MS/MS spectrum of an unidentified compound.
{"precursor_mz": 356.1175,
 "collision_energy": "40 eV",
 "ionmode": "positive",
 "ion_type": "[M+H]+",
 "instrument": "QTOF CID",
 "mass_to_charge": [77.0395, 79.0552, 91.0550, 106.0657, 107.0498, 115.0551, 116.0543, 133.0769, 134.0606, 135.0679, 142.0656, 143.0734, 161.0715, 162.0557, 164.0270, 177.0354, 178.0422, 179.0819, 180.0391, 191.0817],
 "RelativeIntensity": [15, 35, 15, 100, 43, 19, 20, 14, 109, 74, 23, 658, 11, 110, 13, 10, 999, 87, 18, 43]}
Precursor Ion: C19H19ClN3O2+
Formula: C19H18ClN3O2
Smiles: O=C(NCCc1c[nH]c2c(Cl)cccc12)c1cc(C2CC2)[nH]c(=O)c1
